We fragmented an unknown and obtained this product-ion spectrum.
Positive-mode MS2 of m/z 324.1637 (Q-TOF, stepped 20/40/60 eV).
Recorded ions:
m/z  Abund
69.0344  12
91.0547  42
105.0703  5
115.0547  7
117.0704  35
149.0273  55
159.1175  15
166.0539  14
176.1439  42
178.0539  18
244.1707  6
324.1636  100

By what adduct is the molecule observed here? [M+H]+. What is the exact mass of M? 323.1555. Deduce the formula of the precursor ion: C17H26NO3S+. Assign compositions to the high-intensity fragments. 178.0539 C6H12NO3S+, 176.1439 C12H18N+, 149.0273 C5H9O3S+, 117.0704 C9H9+, 91.0547 C7H7+. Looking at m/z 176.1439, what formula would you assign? C12H18N+. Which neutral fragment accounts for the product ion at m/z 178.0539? C11H14. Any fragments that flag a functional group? 91.0547 = benzyl/tropylium. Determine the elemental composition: C17H25NO3S. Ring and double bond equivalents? 6. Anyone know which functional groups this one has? amide, benzene ring, pyrrolidine. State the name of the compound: 1-(3-benzyl-2-methylpyrrolidin-1-yl)-3-methanesulfonyl-2-methylpropan-1-one. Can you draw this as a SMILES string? C(=O)(C(C)CS(C)(=O)=O)N1CCC(Cc2ccccc2)C1C.
